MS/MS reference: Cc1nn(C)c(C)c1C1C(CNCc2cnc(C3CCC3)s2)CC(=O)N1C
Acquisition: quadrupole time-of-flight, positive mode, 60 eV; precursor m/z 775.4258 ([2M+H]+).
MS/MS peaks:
strong (>30%): 208.145 [C11H18N3O+] 181.080 [C9H13N2S+] 152.053 [C8H10NS+]
medium (5-30%): 278.134 [C14H20N3OS+] 149.108 [C9H13N2+] 135.027 [C8H7S+] 119.074 [C8H9N+]
weak (<5%): 153.048 [C7H9N2S+]
